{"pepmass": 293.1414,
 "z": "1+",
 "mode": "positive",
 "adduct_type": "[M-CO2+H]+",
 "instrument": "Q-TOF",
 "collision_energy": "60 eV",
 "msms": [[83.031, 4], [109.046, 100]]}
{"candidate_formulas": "C8H23ClFN6O3P (-0.7 ppm), C15H17FN4O4 (+1.7 ppm), C11H24F3N2O2PS (-2.6 ppm), C18H16F4N2 (-3.0 ppm), C14H20F3N2O2P (+7.4 ppm); 65 CHNOPSFCl formulas within 10 ppm", "formula": "C15H17FN4O4", "fragments": "109.046 C7H6F+", "groups": "carboxylic acid, amide, methoxy, benzene ring, aryl fluoride", "smiles": "c1(NC(=O)C(C)(OC)C(=O)O)nnn(Cc2ccccc2F)c1C"}
